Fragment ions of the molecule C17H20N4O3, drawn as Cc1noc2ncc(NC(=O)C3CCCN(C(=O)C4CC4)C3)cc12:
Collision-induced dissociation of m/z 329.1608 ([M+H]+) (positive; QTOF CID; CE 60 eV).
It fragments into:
strong (>30%): 84.081 [C5H10N+]
medium (5-30%): 69.034 [C4H5O+] 112.076 [C6H10NO+] 121.040 [C6H5N2O+] 148.051 [C7H6N3O+] 150.066 [C7H8N3O+] 176.046 [C8H6N3O2+]
weak (<5%): 81.045
